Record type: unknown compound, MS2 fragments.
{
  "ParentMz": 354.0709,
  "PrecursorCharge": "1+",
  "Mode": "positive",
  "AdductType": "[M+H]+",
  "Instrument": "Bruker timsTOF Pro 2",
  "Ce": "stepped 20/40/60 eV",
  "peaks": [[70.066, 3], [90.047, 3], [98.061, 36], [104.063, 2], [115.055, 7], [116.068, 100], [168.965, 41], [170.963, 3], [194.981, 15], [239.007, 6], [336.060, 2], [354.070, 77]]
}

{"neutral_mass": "353.0627", "formula": "C16H20BrNO3", "groups": "carboxylic acid; amide; benzene ring; pyrrolidine; aryl bromide", "smiles": "O=C(O)C1CCN(C(=O)CCCCc2ccc(Br)cc2)C1"}
